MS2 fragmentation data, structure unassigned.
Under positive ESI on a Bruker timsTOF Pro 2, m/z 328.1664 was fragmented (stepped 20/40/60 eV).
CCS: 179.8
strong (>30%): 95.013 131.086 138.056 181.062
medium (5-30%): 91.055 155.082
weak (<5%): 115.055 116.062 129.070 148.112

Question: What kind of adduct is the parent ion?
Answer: [M+H]+
Question: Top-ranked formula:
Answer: C18H21N3O3
Question: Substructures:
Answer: amide, urea, benzene ring, furan
Question: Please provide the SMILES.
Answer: C1C(CNC(=O)NCCNC(=O)c2ccco2)C1c1ccccc1
